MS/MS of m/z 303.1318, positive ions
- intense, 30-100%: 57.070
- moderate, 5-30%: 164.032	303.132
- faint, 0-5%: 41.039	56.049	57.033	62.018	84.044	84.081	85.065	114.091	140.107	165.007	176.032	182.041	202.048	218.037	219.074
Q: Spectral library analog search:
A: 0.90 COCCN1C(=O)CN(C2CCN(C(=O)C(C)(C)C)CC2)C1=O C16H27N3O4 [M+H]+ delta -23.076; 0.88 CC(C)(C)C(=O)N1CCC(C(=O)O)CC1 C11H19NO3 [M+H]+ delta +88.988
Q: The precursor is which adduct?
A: [M+H]+
Q: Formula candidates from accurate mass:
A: C14H17F3N2O2 (+1.0 ppm), C17H19FN2S (-2.6 ppm), C12H22N4OS2 (+3.4 ppm); 21 CHNOPSFCl formulas within 5 ppm
Q: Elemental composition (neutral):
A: C14H17F3N2O2
Q: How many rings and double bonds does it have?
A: 6
Q: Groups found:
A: amide; pyridine; trifluoromethyl
Q: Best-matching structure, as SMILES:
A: CC(C)(C)C(=O)N1CC(Oc2ccnc(C(F)(F)F)c2)C1
Q: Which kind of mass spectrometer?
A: Orbitrap ID-X
Q: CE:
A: 45% (normalized)
